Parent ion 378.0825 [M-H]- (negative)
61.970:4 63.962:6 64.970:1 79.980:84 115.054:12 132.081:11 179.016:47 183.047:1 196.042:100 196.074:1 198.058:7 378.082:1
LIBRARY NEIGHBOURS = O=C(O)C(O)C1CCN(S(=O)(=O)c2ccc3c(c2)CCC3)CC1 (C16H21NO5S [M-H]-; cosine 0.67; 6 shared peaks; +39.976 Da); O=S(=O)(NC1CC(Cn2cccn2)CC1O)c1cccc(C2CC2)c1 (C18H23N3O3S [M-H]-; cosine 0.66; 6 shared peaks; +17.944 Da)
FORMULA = C18H21NO4S2
SMILES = Cc1ccc(CCS(=O)(=O)NC2CS(=O)(=O)Cc3ccccc32)cc1
INSTRUMENT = Orbitrap ID-X
COLLISION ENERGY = NCE 30
